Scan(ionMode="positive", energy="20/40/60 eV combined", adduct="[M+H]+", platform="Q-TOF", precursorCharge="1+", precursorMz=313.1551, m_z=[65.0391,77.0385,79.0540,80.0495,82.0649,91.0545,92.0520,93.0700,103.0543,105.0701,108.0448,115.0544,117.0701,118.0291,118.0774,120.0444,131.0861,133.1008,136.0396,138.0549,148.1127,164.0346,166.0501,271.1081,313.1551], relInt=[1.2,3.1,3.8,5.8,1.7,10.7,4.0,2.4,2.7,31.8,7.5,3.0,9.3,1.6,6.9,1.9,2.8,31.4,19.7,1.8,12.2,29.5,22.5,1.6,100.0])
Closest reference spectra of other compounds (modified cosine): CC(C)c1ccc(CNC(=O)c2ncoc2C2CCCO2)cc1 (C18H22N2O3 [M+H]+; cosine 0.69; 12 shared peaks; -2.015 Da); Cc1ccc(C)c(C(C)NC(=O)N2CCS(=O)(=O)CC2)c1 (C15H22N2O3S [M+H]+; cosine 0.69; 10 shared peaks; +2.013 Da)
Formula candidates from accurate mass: C18H20N2O3 (+1.4 ppm), C13H20F4N2O2 (+5.6 ppm), C11H17FN8O2 (+6.3 ppm); 37 CHNOPSFCl formulas within 10 ppm
Molecular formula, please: C18H20N2O3
Major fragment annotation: 164.0346 C8H6NO3+, 133.1008 C10H13+, 105.0701 C8H9+
Predicted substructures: carboxylic acid; amide; benzene ring; pyridine
Give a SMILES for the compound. Cc1ncc(C(=O)O)cc1C(=O)NCc1ccc(C(C)C)cc1
